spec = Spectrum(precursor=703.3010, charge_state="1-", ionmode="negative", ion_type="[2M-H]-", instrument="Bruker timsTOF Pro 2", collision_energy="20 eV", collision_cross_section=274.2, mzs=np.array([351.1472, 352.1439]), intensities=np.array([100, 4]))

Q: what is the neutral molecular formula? C19H20N4O3
Proposed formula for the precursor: C38H39N8O6-
Annotate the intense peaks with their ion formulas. 351.1472 C19H19N4O3-
